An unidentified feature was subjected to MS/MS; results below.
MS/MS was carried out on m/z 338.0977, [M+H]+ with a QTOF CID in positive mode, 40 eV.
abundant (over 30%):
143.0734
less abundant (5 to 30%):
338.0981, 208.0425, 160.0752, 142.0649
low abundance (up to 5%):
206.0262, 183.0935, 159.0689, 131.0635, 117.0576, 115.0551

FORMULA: C15H16FN3O3S
SMILES: Cc1ccc(S(=O)(=O)N2CC(F)CC2C(N)=O)c2cccnc12
